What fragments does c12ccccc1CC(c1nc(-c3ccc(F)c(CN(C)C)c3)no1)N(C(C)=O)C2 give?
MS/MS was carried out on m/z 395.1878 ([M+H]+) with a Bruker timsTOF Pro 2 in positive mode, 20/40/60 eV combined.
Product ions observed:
    103.0547(12) [C8H7+]
    128.0501(37)
    130.0658(30)
    132.0814(39)
    134.0407(21) [C8H5FN+]
    156.0453(7)
    174.0912(14) [C11H12NO+]
    178.0546(5) [C9H7FN2O+]
    263.0989(8) [C17H12FN2+]
    280.1252(5) [C17H15FN3+]
    350.1305(6) [C20H17FN3O2+]
    395.1888(100) [C22H24FN4O2+]
